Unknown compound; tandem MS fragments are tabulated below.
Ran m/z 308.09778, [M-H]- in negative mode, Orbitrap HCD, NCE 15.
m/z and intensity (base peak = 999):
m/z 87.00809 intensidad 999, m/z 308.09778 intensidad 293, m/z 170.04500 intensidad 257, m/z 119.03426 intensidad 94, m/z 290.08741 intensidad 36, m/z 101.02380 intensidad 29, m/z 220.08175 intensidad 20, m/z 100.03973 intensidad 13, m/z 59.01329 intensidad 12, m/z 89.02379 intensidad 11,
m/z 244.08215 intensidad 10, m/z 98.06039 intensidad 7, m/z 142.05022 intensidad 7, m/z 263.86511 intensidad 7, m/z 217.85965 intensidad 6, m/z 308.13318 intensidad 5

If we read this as [M-H]-, the neutral should be 308.09778 + 1.0073 = 309.1051 Da.
Q: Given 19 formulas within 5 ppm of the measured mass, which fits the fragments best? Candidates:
C12H20FNO5S +1.4 ppm, 95%
C11H19NO9 -3.0 ppm, 99%
C7H15F4N5O4 -3.1 ppm, 82%
The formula C11H19NO9 best accounts for the observed fragments, at -3.0 ppm and RDBE 3.
Sub-formulas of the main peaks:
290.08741 C11H16NO8-, loss of water (H2O)
170.04500 C7H8NO4-, loss of C4H10O5
119.03426 C4H7O4-, loss of C7H11NO5
87.00809 C3H3O3-, loss of C8H15NO6
Substructures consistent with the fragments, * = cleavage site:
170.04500 *C1OC(*)(O)CC(O)C1NC(C)=O
87.00809 *CC(*)(O)C(=O)O
Any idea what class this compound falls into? Organooxygen compounds / Carbohydrates and carbohydrate conjugates
From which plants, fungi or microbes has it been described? Homo sapiens
This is N-acetylneuraminic acid (C11H19NO9): CC(=O)NC1C(O)CC(O)(C(=O)O)OC1C(O)C(O)CO
